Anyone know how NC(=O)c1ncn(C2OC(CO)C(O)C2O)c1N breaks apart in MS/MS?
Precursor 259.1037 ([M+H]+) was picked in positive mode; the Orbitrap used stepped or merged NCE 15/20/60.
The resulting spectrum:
* 57.033 , 6
* 110.035 , 35
* 127.061 , 100
* 128.045 , 70
